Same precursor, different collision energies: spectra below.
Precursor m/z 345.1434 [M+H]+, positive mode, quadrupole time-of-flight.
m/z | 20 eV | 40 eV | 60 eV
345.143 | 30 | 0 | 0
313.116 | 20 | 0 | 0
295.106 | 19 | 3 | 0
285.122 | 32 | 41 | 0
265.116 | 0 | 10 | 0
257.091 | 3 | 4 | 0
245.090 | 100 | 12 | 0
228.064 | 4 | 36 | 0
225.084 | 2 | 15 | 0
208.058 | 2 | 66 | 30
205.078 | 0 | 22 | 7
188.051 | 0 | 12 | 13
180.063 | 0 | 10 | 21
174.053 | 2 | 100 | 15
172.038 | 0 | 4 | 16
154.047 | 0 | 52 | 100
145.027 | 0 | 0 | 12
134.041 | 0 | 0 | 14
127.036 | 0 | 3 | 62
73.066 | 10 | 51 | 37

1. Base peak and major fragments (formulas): 313.116 C15H16F3N2O2+, 295.106 C15H14F3N2O+, 285.122 C16H17N2O3+, 245.090 C11H12F3N2O+, 228.064 C11H9F3NO+, 174.053 C8H7F3N+, 172.038 C8H5F3N+, 145.027 C7H4F3+
2. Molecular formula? C16H19F3N2O3
3. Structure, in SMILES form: CC(C)(OC)C(=O)NC1CCN(c2ccccc2C(F)(F)F)C1=O
